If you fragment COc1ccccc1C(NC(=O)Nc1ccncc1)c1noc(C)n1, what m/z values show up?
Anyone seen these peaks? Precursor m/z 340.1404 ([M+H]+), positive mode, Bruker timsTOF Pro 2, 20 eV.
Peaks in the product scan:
95.061 (23) = C5H7N2+, 107.050 (5) = C7H7O+, 121.041 (39) = C6H5N2O+, 203.082 (100) = C11H11N2O2+, 220.109 (2) = C11H14N3O2+, 340.142 (13) = C17H18N5O3+
CCS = 184.0
